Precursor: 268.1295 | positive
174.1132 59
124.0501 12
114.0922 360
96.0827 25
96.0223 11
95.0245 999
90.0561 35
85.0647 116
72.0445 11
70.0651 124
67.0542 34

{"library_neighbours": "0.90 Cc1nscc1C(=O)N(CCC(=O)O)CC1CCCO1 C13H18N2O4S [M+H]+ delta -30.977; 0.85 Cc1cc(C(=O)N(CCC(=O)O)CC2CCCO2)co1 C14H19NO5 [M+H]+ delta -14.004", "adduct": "[M+H]+", "candidate_formulas": "C12H17N3O4 (+1.2 ppm), C10H19F2N3OS (+2.0 ppm), C10H22NO5P (-5.0 ppm), C12H20ClF2NO (+7.8 ppm), C10H14FN7O (-8.1 ppm); 15 CHNOPSFCl formulas within 10 ppm", "formula": "C12H17N3O4", "smiles": "O=C(O)CCN(CC1CCCO1)C(=O)c1cn[nH]c1", "name": "3-{N-[(oxolan-2-yl)methyl]-1-(1H-pyrazol-4-yl)formamido}propanoic acid", "instrument": "Bruker timsTOF Pro 2", "collision_energy": "40 eV", "ccs": "159.0"}
